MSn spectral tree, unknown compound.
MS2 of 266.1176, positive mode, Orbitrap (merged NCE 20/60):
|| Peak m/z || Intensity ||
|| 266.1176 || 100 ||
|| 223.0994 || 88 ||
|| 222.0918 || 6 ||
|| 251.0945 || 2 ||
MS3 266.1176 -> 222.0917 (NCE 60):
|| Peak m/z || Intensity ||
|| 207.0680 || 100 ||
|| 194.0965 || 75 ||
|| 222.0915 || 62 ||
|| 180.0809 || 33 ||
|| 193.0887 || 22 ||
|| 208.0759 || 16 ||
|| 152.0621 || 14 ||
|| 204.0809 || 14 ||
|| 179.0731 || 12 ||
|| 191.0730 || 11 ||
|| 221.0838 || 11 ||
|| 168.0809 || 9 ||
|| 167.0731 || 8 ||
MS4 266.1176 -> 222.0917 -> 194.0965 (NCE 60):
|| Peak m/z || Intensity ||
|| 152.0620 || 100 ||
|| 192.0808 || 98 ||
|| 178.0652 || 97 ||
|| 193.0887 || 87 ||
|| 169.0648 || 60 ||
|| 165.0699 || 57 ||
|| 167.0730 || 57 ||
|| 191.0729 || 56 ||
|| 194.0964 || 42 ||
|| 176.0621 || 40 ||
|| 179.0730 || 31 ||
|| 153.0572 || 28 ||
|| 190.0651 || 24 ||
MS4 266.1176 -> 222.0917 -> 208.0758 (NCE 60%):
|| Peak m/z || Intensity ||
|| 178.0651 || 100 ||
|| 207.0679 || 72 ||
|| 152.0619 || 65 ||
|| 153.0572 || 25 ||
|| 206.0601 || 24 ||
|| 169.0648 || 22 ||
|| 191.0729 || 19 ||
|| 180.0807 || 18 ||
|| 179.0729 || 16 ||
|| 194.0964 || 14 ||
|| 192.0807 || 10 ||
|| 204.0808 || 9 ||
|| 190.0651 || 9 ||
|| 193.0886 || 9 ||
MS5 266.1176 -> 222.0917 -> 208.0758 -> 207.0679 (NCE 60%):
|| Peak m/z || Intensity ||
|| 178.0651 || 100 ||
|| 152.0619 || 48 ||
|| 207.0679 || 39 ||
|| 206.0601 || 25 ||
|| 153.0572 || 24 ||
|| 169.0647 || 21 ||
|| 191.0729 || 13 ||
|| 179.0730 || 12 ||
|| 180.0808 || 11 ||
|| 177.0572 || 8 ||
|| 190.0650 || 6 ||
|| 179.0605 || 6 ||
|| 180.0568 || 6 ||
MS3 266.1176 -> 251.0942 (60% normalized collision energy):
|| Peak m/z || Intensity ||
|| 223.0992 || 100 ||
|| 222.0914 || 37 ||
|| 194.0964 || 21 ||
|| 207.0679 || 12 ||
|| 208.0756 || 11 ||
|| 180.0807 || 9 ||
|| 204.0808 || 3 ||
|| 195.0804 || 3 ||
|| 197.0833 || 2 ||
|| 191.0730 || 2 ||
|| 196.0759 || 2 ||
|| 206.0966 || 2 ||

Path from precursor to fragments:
C17H16NO2+ -(C2H4O)-> C15H12NO+ -(CO)-> C14H12N+
C17H16NO2+ -(C2H4O)-> C15H12NO+ -(CH2)-> C14H10NO+ -(H)-> C14H9NO+
C17H16NO2+ -(CH3)-> C16H13NO2+
1. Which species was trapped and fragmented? [M+H]+
2. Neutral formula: C17H15NO2
3. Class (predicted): Organoheterocyclic compounds > Quinolines and derivatives > Phenylquinolines
4. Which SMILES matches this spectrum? COc1ccc2c(-c3ccc(O)c(C)c3)ccnc2c1
